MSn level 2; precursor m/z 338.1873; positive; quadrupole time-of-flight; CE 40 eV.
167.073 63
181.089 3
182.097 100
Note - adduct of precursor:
[M+H]+
Molecular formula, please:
C20H23N3O2
Which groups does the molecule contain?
amide, benzene ring, pyridine
Putative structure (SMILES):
CC(=O)N1CC(C(=O)N(C)C(c2ccc(C)cc2)c2ccccn2)C1
What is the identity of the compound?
1-acetyl-N-methyl-N-[(4-methylphenyl)(pyridin-2-yl)methyl]azetidine-3-carboxamide
